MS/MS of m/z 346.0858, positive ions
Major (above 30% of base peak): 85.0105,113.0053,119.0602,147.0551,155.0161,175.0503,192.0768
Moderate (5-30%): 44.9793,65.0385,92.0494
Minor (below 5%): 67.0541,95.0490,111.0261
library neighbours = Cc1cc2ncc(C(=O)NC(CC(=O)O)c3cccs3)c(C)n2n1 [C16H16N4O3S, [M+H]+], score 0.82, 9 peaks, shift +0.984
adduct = [M+H]+
neutral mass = 345.0783
formula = C16H15N3O4S
smiles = O=C(O)CC(NC(=O)Cn1c(=O)[nH]c2ccccc21)c1cccs1
instrument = Orbitrap ID-X, MSn scans merged into one pseudo-MS2
collision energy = stepped or merged NCE 15/20/40/60
